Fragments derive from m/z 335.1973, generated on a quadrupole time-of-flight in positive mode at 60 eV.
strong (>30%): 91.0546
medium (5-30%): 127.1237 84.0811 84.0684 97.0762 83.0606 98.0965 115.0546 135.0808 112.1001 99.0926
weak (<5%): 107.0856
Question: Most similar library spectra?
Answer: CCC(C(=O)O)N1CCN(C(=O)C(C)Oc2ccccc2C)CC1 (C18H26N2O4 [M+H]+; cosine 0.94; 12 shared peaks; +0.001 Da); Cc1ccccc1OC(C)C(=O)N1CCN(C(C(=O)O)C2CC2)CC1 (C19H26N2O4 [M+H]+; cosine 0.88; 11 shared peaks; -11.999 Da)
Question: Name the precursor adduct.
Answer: [M+NH4]+
Question: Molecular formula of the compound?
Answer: C18H23NO4
Question: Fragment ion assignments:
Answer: 115.0546 C9H7+, 107.0856 C8H11+, 98.0965 C6H12N+, 91.0546 C7H7+, 84.0811 C5H10N+
Question: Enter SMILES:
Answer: Cc1cccc(C2CCCN2C(=O)C2=CC(O)C(O)C(O)C2)c1
